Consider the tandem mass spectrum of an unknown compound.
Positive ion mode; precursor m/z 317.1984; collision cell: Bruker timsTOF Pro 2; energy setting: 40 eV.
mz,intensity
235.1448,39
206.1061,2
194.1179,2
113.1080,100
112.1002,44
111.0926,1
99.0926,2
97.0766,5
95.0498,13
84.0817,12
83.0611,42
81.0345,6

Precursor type [M+H]+; M(neutral) = 317.1984 - 1.0073 = 316.1911 Da.
formula_candidates=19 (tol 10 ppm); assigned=C17H24N4O2; error=+3.8 ppm; rdbe=8
Going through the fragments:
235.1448 C13H19N2O2+, loss of C4H6N2
113.1080 C6H13N2+, loss of C11H12N2O2
112.1002 C6H12N2+, loss of C11H13N2O2
95.0498 C6H7O+, loss of C11H18N4O
84.0817 C5H10N+, loss of C12H15N3O2
83.0611 C4H7N2+, loss of C13H18N2O2
81.0345 C5H5O+, loss of C12H20N4O
Pieces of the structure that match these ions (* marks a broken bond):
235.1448 *C1CN(C(=O)CCc2ccoc2)CCN1CC
113.1080 *C1CN(*)CCN1CC
112.1002 *C1CN(*)CCN1CC
95.0498 *CCc1ccoc1
The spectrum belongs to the C17H24N4O2 compound CCN1CCN(C(=O)CCc2ccoc2)CC1c1nccn1C.
